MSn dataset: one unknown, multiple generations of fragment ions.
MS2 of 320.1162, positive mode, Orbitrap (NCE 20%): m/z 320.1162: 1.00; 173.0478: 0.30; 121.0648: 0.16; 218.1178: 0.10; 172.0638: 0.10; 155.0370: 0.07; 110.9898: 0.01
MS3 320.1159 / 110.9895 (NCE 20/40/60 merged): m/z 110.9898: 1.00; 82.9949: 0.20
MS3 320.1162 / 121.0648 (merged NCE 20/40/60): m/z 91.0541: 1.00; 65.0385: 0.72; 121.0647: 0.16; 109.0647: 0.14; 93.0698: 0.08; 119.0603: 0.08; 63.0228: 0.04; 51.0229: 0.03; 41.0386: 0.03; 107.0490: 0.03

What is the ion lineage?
C16H19ClN3O2+, minus C8H10ClN3O gives C8H9O+
{"adduct": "[M+H]+", "formula": "C16H18ClN3O2", "name": "1-{3-[(4-chloro-1H-pyrazol-1-yl)methyl]azetidin-1-yl}-2-(2-methoxyphenyl)ethan-1-one", "smiles": "COc1ccccc1CC(=O)N1CC(Cn2cc(Cl)cn2)C1"}
